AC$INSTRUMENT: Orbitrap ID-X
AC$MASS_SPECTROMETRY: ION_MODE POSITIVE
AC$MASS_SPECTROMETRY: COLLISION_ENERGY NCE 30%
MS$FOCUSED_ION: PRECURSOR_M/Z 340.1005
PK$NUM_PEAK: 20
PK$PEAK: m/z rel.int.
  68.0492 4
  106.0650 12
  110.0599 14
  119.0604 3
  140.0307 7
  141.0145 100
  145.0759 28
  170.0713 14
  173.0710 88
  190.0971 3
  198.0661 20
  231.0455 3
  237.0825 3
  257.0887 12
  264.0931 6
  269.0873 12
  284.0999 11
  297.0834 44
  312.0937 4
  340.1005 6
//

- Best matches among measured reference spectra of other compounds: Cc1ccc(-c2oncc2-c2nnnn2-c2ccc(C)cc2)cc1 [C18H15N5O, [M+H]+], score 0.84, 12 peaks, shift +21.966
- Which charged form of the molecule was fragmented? [M+H]+
- What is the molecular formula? C17H11F2N5O
- Which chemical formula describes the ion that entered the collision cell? C17H12F2N5O+
- What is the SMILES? o1ncc(-c2nnnn2-c2ccc(C)cc2)c1-c1ccc(F)cc1F
- Structure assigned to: 5-[5-(2,4-difluorophenyl)-4-isoxazolyl]-1-(4-methylphenyl)-1H-tetraazole
